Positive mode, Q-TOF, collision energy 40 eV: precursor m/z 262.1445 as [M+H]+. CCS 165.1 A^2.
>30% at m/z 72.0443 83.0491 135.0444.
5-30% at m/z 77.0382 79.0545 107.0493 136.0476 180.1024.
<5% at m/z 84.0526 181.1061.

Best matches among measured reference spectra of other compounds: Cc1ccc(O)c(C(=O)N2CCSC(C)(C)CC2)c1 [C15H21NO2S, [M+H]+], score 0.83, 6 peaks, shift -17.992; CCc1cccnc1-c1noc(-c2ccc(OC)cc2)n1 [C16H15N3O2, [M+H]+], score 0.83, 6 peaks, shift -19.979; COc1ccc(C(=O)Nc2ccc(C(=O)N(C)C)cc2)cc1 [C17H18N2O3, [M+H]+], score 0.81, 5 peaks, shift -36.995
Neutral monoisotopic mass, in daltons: 261.1365
Formulas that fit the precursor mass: C8H19N7OS (+0.2 ppm), C15H19NO3 (+2.8 ppm), C13H21F2NS (+3.6 ppm), C10H20ClN5O (+6.1 ppm); 9 CHNOPSFCl formulas within 10 ppm
Write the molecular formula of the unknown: C15H19NO3
Index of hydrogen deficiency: 7
Structure, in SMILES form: Cc1ccc(C(=O)N(C)C)cc1OC(=O)C1CC1C
